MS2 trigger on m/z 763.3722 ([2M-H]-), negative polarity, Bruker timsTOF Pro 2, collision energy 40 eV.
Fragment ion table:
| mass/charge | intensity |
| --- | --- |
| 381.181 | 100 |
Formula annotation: C22H26N2O4
